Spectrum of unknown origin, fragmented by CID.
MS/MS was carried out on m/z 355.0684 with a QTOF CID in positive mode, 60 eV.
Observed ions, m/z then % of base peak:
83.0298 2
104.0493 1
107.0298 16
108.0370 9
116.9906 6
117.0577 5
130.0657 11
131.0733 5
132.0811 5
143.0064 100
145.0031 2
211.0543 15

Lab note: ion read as [M+H]+, so M = 355.0684 - 1.0073 = 354.0611 Da.
Accurate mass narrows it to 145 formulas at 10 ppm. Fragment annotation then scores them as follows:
C14H10ClF3N6 +1.0 ppm, 100%
C19H9F3N2O2 -1.4 ppm, 100%
C16H16ClFN2O2S +1.7 ppm, 100%
While C16H16ClFN2O2S and C14H10ClF3N6 explain an equal share of the peaks, the assignment goes to C16H16ClFN2O2S (+1.7 ppm, RDBE 9).
Going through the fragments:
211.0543 C9H11N2O2S+, loss of C7H6ClF
143.0064 C7H5ClF+, loss of C9H12N2O2S
132.0811 C9H10N+, loss of C7H7ClFNO2S
131.0733 C9H9N+, loss of C7H8ClFNO2S
130.0657 C9H8N+, loss of C7H9ClFNO2S
117.0577 C8H7N+, loss of C8H10ClFNO2S
108.0370 C7H5F+, loss of C9H12ClN2O2S
107.0298 C7H4F+, loss of C9H13ClN2O2S
All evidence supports C16H16ClFN2O2S with the connectivity NS(=O)(=O)c1ccc2c(c1)N(Cc1ccc(Cl)c(F)c1)CCC2.
